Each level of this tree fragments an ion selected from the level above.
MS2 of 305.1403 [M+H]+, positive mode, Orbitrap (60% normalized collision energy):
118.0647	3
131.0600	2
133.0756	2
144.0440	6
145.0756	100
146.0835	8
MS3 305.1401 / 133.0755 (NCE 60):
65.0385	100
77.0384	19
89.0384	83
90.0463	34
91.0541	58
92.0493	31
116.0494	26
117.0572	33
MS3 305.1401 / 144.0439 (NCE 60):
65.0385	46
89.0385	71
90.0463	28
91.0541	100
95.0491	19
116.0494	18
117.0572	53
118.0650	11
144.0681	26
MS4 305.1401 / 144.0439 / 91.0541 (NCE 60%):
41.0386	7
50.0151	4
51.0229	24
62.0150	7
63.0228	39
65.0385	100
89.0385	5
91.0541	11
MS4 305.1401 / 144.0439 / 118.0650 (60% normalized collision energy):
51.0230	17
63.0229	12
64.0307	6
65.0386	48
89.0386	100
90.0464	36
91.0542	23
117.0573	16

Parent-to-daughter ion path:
C18H17N4O+, minus C10H8N2O gives C8H9N2+
C18H17N4O+, minus C9H11N3 gives C9H6NO+
Molecular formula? C18H16N4O
Compound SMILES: c1cc2ccc(C(=O)NCc3ccc4c(c3)ncn4C)cc2[nH]1
Name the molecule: N-[(1-METHYL-1H-1,3-BENZODIAZOL-5-YL)METHYL]-1H-INDOLE-6-CARBOXAMIDE
